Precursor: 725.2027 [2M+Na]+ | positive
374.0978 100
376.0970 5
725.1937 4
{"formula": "C16H21N3O2S2", "instrument": "Bruker timsTOF Pro 2", "collision_energy": "20 eV", "ccs": "257.8"}
